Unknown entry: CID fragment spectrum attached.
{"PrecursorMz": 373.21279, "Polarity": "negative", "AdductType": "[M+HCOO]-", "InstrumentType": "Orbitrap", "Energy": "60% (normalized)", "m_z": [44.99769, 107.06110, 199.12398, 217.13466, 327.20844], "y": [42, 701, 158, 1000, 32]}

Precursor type [M+HCOO]-; M(neutral) = 373.21279 - 44.9982 = 328.2146 Da.
Within 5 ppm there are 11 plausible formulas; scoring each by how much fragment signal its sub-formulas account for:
C10H26F2N8O2 -0.3 ppm, 64%
C20H28N2O2 -1.5 ppm, 100%
C13H25FN8O +3.2 ppm, 90%
C13H28N8S -3.6 ppm, 92%
C20H28N2O2 (-1.5 ppm, RDBE 8) gives the best fit to the product ions.
Proposed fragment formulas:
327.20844 C20H27N2O2-, loss of formic acid from the adduct (CH2O2)
217.13466 C13H17N2O-, loss of C8H12O3
199.12398 C13H15N2-, loss of C8H14O4
107.06110 C6H7N2-, loss of C15H22O4
Verdict: O=C(Nc1ccccc1NC(=O)C1CCCCC1)C1CCCCC1 (formula C20H28N2O2).
